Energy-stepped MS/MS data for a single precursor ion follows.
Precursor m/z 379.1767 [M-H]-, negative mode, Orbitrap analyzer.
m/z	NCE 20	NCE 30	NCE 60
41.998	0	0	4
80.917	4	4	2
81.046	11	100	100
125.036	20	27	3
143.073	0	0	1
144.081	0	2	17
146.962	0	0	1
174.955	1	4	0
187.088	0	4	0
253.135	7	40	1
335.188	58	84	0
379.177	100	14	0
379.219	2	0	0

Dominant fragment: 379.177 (C21H23N4O3-) at low energy, 81.046 (C4H5N2-) at high energy.
- Which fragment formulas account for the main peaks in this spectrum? 335.188 C20H23N4O-, 253.135 C16H17N2O-, 144.081 C10H10N-, 125.036 C5H5N2O2-, 81.046 C4H5N2-
- Deduce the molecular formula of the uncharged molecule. C21H24N4O3
- Give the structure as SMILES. Cc1cc(C)c2cc(C(=O)N3CCC(n4ncc(C(=O)O)c4C)CC3)[nH]c2c1
